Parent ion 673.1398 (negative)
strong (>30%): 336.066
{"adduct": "[2M-H]-", "formula": "C14H15N3O5S", "fragments": "336.066 C14H14N3O5S-", "instrument": "Bruker timsTOF Pro 2", "collision_energy": "20 eV", "ccs": "229.3"}
